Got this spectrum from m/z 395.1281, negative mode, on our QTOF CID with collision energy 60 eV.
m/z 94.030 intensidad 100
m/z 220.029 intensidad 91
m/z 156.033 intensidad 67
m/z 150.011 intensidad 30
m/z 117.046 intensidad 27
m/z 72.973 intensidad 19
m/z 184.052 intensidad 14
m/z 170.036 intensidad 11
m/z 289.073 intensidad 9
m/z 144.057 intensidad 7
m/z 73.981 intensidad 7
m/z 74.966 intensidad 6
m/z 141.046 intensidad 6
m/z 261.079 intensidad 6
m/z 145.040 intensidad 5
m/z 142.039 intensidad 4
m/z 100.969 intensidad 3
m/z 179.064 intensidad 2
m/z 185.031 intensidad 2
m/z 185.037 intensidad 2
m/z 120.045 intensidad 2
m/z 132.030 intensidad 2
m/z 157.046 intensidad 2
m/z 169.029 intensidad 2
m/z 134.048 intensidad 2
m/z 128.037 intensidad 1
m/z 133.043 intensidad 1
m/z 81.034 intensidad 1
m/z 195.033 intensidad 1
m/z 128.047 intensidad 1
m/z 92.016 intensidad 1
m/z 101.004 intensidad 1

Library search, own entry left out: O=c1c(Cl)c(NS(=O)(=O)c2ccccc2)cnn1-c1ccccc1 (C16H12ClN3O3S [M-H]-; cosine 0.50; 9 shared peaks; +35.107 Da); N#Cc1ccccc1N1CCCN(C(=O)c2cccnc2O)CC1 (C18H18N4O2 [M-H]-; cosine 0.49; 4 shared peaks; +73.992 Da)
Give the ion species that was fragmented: [M-H]-
Chemical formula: C21H21ClN4O2
Determine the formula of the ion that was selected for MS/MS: C21H20ClN4O2-
Annotate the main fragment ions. 289.073 C16H9N4O2-; 261.079 C15H9N4O-; 220.029 C10H7ClN3O-; 184.052 C10H6N3O-; 141.046 C9H5N2-; 117.046 C7H5N2-; 94.030 C5H4NO-
Putative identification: 4-chloro-5-({[2-(cyclopentyloxy)pyridin-3-yl]methyl}amino)-2-phenyl-2,3-dihydropyridazin-3-one
Structure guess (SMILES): O=c1c(Cl)c(NCc2cccnc2OC2CCCC2)cnn1-c1ccccc1
